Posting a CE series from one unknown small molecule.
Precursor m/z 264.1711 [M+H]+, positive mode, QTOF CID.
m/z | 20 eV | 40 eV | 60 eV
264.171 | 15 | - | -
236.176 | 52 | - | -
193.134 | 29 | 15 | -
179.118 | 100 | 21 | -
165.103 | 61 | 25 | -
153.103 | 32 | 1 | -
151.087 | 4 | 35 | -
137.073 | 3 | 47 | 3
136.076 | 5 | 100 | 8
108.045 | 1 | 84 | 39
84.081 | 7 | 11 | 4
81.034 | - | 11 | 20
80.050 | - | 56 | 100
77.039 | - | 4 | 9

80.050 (C5H6N+) becomes the base peak at high energy, while 179.118 (C10H15N2O+) holds that role at low energy.
{"fragments": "236.176 C13H22N3O+, 193.134 C11H17N2O+, 179.118 C10H15N2O+, 165.103 C9H13N2O+, 153.103 C8H13N2O+, 151.087 C8H11N2O+, 137.073 C7H9N2O+, 136.076 C8H10NO+", "formula": "C14H21N3O2", "smiles": "CCOc1cccc(CN2CCCNC(=O)C2C)n1", "name": "(3S)-4-[(6-ethoxypyridin-2-yl)methyl]-3-methyl-1,4-diazepan-2-one"}
